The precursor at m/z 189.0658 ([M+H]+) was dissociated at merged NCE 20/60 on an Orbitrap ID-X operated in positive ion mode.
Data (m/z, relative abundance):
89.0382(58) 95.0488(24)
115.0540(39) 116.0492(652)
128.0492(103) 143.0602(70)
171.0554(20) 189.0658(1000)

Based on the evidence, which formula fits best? C10H8N2O2
Substance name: 2-phenyl-1H-imidazole-4-carboxylic acid
Output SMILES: O=C(O)c1cnc(-c2ccccc2)[nH]1
